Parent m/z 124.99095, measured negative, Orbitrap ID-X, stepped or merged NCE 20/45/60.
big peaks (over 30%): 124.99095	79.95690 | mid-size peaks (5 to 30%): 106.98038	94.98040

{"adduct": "[M-H]-", "formula": "C2H6O4S", "smiles": "O=S(=O)(O)CCO", "name": "Isethionic acid"}
